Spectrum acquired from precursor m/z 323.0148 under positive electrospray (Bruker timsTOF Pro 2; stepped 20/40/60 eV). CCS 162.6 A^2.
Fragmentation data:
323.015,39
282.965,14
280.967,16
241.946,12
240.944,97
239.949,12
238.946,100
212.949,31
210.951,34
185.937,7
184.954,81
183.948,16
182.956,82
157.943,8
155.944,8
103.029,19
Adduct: [M+H]+
Neutral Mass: 322.0065
Formula: C12H11BrN4O2
Fragments: 280.967 C9H6BrN4O2+; 210.951 C7H4BrN2O+; 182.956 C6H4BrN2+; 103.029 C6H3N2+
Name: 6-bromo-4-[3-(propan-2-yl)-1,2,4-oxadiazol-5-yl]-2,3-dihydro-1H-1,3-benzodiazol-2-one
Smiles: c1(-c2cc(Br)cc3[nH]c(=O)[nH]c23)nc(C(C)C)no1
